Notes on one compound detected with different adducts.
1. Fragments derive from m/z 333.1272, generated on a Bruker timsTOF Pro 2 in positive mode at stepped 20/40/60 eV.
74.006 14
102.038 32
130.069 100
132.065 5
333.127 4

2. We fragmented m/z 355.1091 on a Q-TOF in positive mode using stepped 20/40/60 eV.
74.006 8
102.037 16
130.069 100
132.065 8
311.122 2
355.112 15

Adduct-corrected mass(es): 332.1199 from 333.1272 as [M+H]+; 332.1199 from 355.1091 as [M+Na]+.
Neutral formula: C17H20N2O3S. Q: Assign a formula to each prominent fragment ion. from the [M+Na]+ precursor, 130.069 C6H12NS+, 102.037 C4H8NS+, 74.006 C2H4NS+. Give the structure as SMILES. C(COC(=O)c1nc(C)oc1-c1ccccc1)N1CCSCC1. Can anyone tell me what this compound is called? 2-(thiomorpholin-4-yl)ethyl 2-methyl-5-phenyl-1,3-oxazole-4-carboxylate.
